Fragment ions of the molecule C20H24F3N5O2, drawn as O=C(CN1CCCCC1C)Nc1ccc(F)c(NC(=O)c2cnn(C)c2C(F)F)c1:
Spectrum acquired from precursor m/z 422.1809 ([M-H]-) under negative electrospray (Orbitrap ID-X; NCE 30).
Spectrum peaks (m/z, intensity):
peak      mass      rel_int   annotation
1         131.0424  7         C5H5F2N2-
2         263.0743  27
3         270.0553  2
4         274.1357  16        C15H17FN3O-
5         290.1305  18        C15H17FN3O2-
6         298.1557  3
7         327.1624  2
8         355.1567  3         C19H20FN4O2-
9         362.1617  2         C20H20N5O2-
10        374.1785  5         C19H22F2N5O-
11        382.1676  25        C20H21FN5O2-
12        402.1740  100       C20H22F2N5O2-
13        422.1803  22        C20H23F3N5O2-
